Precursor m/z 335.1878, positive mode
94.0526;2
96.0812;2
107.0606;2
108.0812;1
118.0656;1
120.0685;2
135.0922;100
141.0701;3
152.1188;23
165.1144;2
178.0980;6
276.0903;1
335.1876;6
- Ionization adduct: [M+H]+
- Neutral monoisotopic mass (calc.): 334.1794
- Formulas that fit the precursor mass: C20H22N4O (+3.5 ppm), C15H22F4N4 (+7.4 ppm), C13H19FN10 (+8.1 ppm); 29 CHNOPSFCl formulas within 10 ppm
- Identify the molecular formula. C20H22N4O
- Note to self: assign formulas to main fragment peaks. 178.0980 C9H12N3O+; 152.1188 C8H14N3+; 141.0701 C11H9+; 135.0922 C8H11N2+
- Precursor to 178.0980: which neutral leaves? C11H11N
- Tentative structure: O=C(NCc1ccc2ccccc2c1)NCc1cn2c(n1)CCCC2
- Instrument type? Bruker timsTOF Pro 2
- Energy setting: stepped 20/40/60 eV
- CCS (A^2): 181.7
